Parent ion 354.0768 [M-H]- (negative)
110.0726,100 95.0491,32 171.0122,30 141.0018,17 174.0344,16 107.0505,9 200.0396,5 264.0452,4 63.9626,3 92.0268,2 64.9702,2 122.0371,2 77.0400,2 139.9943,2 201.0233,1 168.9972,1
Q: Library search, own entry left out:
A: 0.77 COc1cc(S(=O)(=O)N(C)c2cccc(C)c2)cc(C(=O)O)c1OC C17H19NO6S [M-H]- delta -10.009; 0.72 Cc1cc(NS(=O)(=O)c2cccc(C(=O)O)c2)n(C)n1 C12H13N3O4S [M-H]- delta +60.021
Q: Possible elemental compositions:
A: C14H17N3O6S (+0.8 ppm), C14H17F4NO3S (-6.9 ppm), C15H13ClF3N5 (+8.2 ppm); 111 CHNOPSFCl formulas within 10 ppm
Q: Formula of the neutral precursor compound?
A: C14H17N3O6S
Q: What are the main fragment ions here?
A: 264.0452 C11H10N3O3S-, 200.0396 C8H10NO3S-, 174.0344 C5H8N3O2S-, 171.0122 C7H7O3S-, 110.0726 C5H8N3-, 107.0505 C7H7O-
Q: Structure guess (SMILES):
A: COc1cc(S(=O)(=O)N(C)c2ccn(C)n2)cc(C(=O)O)c1OC
Q: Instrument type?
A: Bruker timsTOF Pro 2
Q: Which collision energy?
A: 40 eV
Q: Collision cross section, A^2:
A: 185.9
